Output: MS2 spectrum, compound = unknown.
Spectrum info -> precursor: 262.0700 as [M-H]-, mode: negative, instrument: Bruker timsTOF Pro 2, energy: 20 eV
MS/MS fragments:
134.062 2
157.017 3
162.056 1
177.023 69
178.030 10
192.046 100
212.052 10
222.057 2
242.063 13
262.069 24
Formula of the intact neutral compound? C11H12F3NO3. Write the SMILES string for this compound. COc1ccc(C(NC(=O)CO)C(F)(F)F)cc1.
